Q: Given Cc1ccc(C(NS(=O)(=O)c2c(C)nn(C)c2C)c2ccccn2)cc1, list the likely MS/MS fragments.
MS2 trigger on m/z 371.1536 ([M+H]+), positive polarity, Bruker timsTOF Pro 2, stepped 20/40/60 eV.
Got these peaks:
167.074 66 C12H9N+
181.089 4 C13H11N+
182.097 100 C13H12N+
261.070 3 C13H13N2O2S+
CCS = 187.8
